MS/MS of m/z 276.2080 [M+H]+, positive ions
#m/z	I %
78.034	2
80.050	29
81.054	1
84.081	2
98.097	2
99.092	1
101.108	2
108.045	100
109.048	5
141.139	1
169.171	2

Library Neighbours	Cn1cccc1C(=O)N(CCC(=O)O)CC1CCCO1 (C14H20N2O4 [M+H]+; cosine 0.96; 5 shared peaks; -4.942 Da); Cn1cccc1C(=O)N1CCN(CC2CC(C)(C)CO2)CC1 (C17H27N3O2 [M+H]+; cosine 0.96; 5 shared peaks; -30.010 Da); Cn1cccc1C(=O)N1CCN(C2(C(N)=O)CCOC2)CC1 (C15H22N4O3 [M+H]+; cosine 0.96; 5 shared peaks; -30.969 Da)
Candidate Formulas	C16H25N3O (+3.5 ppm), C13H29N3OS (-8.8 ppm), C9H22FN9 (+9.1 ppm); 6 CHNOPSFCl formulas within 10 ppm
Formula	C16H25N3O
Fragments	108.045 C6H6NO+; 80.050 C5H6N+
Smiles	Cc1c[nH]cc1C(=O)N1CCCN(CC2CCC2)CC1
Instrument	Bruker timsTOF Pro 2
Collision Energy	60 eV
Ccs	165.8
